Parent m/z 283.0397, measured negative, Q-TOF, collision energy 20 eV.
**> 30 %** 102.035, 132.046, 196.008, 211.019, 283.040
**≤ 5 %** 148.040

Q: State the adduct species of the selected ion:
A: [M-H]-
Q: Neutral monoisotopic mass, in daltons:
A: 284.0467
Q: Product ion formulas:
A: 211.019 C8H7N2O3S-, 196.008 C8H6NO3S-, 132.046 C8H6NO-
Q: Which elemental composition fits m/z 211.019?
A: C8H7N2O3S-
Q: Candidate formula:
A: C11H12N2O5S
Q: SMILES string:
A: COc1cc(C#N)ccc1S(=O)(=O)NC(C)C(=O)O
Q: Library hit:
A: (2S)-2-(4-cyano-2-methoxybenzenesulfonamido)propanoic acid
